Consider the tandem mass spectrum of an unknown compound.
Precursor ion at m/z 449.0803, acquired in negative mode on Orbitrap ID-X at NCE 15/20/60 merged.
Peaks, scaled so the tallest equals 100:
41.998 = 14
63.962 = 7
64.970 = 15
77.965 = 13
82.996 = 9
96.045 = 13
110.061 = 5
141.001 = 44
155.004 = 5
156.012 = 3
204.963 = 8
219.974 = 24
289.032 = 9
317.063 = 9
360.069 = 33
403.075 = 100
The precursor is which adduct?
[M+HCOO]-
Candidate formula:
C14H20N4O6S2
Does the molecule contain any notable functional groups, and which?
ester, amide, methoxy, tertiary amine, sulfonamide, urea, piperazine
Molecular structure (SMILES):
COC(=O)c1csc(S(=O)(=O)N2CCN(C(C)C(=O)NC(N)=O)CC2)c1
